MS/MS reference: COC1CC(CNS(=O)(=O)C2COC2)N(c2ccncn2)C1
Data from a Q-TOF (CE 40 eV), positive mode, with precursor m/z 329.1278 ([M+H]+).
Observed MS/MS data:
120.057 (26, C6H6N3+), 121.064 (41), 149.096 (27), 152.083 (23, C7H10N3O+), 179.106 (28), 192.114 (25, C10H14N3O+), 299.119 (100, C12H19N4O3S+), 329.129 (30, C13H21N4O4S+)
